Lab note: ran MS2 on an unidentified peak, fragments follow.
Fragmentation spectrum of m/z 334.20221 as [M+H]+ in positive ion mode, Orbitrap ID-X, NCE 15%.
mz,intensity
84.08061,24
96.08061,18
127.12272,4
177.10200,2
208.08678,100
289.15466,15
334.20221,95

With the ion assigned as [M+H]+, the free molecule has mass 334.20221 - 1.0073 = 333.1949.
We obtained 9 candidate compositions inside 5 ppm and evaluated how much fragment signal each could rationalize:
C12H24F5N5 -0.8 ppm, 79%
C20H23N5 -1.2 ppm, 90%
C17H24FN5O -4.7 ppm, 30%
The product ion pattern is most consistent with C20H23N5 (mass error -1.2 ppm, RDBE 12).
My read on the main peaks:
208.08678 C13H10N3+, loss of C7H14N2
127.12272 C7H15N2+, loss of C13H9N3
96.08061 C6H10N+, loss of C14H14N4
84.08061 C5H10N+, loss of C15H14N4
Observed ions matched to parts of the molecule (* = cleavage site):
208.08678 *c1nc(-c2cccnc2)nc2ccccc12
127.12272 *N(C)CC1CCN(C)C1
96.08061 *CC1CCN(C)C1
84.08061 *C1CCN(C)C1
Final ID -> CN1CCC(CN(C)c2nc(-c3cccnc3)nc3ccccc23)C1 | C20H23N5
